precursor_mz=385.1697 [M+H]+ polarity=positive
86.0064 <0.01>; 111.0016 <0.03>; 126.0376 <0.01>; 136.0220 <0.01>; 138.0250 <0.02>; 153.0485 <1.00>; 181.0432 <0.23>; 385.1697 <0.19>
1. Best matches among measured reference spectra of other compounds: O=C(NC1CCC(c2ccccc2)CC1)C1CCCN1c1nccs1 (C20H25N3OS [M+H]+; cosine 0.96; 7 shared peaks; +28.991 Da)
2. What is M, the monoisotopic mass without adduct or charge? 384.1620
3. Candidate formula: C20H24N4O2S
4. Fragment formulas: 181.0432 C8H9N2OS+; 153.0485 C7H9N2S+
5. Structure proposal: O=C(Cc1ccccc1)N1CCN(C(=O)C2CCCN2c2nccs2)CC1
6. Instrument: Bruker timsTOF Pro 2
7. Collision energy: stepped 20/40/60 eV
8. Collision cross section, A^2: 178.9
